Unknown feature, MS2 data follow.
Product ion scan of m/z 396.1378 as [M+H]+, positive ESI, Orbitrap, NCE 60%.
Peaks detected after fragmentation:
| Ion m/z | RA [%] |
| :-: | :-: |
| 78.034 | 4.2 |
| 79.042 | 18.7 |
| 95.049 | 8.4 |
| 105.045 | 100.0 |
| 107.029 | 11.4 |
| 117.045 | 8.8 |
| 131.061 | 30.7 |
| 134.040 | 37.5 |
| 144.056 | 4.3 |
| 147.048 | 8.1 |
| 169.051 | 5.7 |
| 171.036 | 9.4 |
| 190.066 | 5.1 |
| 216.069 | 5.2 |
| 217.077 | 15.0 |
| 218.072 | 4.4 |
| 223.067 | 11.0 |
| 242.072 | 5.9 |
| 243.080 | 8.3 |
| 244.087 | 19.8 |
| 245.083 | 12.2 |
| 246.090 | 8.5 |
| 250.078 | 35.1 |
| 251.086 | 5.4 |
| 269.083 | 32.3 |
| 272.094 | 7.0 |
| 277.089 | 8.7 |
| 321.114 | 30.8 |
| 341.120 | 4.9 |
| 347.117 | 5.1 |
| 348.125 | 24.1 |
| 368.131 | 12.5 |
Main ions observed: 250.078 C15H9FN3+, 243.080 C11H8FN6+, 217.077 C15H9N2+, 171.036 C10H4FN2+, 78.034 C5H4N+. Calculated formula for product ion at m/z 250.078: C15H9FN3+. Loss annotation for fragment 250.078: C7H6N4. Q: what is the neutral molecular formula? C22H14FN7. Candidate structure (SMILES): Fc1ccccc1-c1nc(-c2cccnc2)ncc1-c1nnnn1-c1ccccc1.
